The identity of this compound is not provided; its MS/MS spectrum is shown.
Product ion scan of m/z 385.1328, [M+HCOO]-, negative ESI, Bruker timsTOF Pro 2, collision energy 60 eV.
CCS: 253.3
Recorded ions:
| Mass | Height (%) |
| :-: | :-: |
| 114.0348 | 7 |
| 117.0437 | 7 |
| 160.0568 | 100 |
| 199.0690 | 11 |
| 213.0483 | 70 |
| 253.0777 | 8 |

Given [M+HCOO]-, one obtains M = 385.1328 - 44.9982 = 340.1346 Da.
Searched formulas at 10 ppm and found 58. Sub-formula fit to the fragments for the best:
C11H17FN10S +1.1 ppm, 100%
C10H16N10O4 -2.9 ppm, 100%
C18H17FN4O2 +3.1 ppm, 100%
C13H18ClFN8 +5.6 ppm, 100%
C10H16N10O4 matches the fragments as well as C18H17FN4O2; still, the formula is C18H17FN4O2 (+3.1 ppm, RDBE 12).
The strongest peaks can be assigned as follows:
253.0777 C15H10FN2O-, loss of C4H8N2O3
213.0483 C12H6FN2O-, loss of C7H12N2O3
199.0690 C12H8FN2-, loss of C7H10N2O4
160.0568 C10H7FN-, loss of C9H11N3O4
Which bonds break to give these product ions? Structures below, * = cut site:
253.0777 *C1CC(NC(=O)c2cc3ccc(F)cc3nc2C)C1*
213.0483 *C(*)NC(=O)c1cc2ccc(F)cc2nc1C
160.0568 *c1cc2ccc(F)cc2nc1C
Candidate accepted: Cc1nc2cc(F)ccc2cc1C(=O)NC1CC(O)C1n1cccn1, C18H17FN4O2.
